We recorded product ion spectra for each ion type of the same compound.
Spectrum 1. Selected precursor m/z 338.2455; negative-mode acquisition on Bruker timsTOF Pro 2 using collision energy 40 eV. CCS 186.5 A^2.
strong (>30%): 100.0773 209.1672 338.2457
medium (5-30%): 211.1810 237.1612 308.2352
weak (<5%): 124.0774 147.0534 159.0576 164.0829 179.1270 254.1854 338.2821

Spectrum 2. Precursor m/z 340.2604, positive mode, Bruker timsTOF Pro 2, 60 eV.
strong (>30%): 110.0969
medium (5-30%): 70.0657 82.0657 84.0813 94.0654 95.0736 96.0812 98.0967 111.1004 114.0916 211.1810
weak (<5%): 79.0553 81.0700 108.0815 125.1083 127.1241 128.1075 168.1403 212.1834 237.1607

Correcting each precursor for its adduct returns 339.2528 from 338.2455 as [M-H]-, 339.2531 from 340.2604 as [M+H]+.
formula	C18H33N3O3
fragments	from the [M-H]- precursor, 308.2352 C17H30N3O2-; 237.1612 C13H21N2O2-; 211.1810 C12H23N2O-; 209.1672 C12H21N2O-; 100.0773 C5H10NO-
smiles	CC(C)(C)C(=O)NCC1CCCN(CC(=O)NC2CCOCC2)C1
